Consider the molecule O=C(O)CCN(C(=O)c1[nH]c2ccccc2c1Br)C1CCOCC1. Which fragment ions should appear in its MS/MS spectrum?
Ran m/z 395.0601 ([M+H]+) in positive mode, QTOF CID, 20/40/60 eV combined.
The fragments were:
# dominant (30-100%)
174.1130 [C8H16NO3+] / 221.9554 [C9H5BrNO+]
# intermediate (5-30%)
193.9604 [C8H5BrN+] / 114.0918 [C6H12NO+] / 166.9497
CCS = 179.4
